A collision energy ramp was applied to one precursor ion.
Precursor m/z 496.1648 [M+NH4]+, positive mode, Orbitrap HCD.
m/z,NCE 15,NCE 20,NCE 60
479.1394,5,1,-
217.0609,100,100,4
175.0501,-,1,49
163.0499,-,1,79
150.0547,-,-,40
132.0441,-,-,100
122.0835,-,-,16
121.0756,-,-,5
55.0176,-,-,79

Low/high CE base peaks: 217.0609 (C11H9N2O3+) / 132.0441 (C8H6NO+).
Formula	C24H22N4O5S
Smiles	Cc1ccc(NC(=O)CCn2c(=O)[nH]c(=O)c3ccccc32)cc1NS(=O)(=O)c1ccccc1
